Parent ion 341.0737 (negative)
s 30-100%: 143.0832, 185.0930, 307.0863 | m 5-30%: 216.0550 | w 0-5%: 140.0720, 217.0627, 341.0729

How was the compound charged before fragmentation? [M-H]-. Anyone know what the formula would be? C15H19ClN2O3S. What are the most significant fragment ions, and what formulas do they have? 185.0930 C8H13N2O3-; 143.0832 C6H11N2O2-; 140.0720 C7H10NO2-. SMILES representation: NC(=O)C1(O)CCN(C(=O)CSCc2ccc(Cl)cc2)CC1. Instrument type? Bruker timsTOF Pro 2. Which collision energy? 20/40/60 eV combined. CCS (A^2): 177.2.
